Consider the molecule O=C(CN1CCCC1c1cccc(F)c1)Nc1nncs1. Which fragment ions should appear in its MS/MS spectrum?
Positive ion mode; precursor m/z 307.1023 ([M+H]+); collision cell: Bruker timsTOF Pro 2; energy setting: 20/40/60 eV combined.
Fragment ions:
strong [30-100%]: 178.1034 [C11H13FN+], 149.0767 [C10H10F+], 109.0452 [C7H6F+]
medium [5-30%]: 307.1029 [C14H16FN4OS+], 134.0530 [C9H7F+]
weak [0-5%]: 206.0981 [C12H13FNO+], 161.0766 [C11H10F+], 147.0608 [C10H8F+], 133.0456 [C9H6F+], 129.0702 [C10H9+]
Ion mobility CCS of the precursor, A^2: 169.0
